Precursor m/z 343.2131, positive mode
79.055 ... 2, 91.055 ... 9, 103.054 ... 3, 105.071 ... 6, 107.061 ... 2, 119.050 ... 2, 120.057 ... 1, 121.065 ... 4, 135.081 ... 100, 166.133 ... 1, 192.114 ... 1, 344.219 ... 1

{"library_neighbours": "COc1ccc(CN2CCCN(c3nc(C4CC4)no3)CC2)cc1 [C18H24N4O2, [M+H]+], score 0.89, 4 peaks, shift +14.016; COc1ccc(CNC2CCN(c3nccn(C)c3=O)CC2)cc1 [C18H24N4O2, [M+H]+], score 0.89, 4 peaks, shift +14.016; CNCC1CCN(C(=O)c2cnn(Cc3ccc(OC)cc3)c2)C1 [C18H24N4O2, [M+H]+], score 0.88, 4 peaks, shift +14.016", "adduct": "[M+H]+", "candidate_formulas": "C10H28FN8O2P (+0.4 ppm), C19H26N4O2 (+0.7 ppm), C12H26N10S (-1.3 ppm), C13H31ClN4O4 (+7.1 ppm), C19H31FO2S (+8.6 ppm); 33 CHNOPSFCl formulas within 10 ppm", "formula": "C19H26N4O2", "fragments": "135.081 C9H11O+, 121.065 C8H9O+, 105.071 C8H9+, 91.055 C7H7+", "diagnostic_ions": "121.065 = methoxybenzyl, 91.055 = benzyl/tropylium", "rdbe": "9", "smiles": "COc1ccc(CNC(=O)N2CCC(Cc3cnn(C)c3)C2)cc1C", "instrument": "Bruker timsTOF Pro 2", "collision_energy": "stepped 20/40/60 eV", "ccs": "267.6"}
